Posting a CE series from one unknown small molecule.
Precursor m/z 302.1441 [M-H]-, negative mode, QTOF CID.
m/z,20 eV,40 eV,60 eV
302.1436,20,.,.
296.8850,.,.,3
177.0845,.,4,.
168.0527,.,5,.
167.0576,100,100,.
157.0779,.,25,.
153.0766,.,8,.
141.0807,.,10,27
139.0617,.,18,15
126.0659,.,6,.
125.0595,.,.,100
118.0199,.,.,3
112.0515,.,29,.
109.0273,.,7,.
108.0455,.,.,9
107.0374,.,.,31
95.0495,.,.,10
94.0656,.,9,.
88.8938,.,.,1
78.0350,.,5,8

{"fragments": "167.0576 C6H7N4O2-, 157.0779 C7H10FN2O-, 139.0617 C5H7N4O-, 112.0515 C4H6N3O-, 95.0495 C6H7O-", "formula": "C12H19F2N5O2", "smiles": "CC1CN(C(=O)NCc2nnc(COC)[nH]2)CCC1(F)F", "name": "4,4-difluoro-N-{[5-(methoxymethyl)-4H-1,2,4-triazol-3-yl]methyl}-3-methylpiperidine-1-carboxamide"}
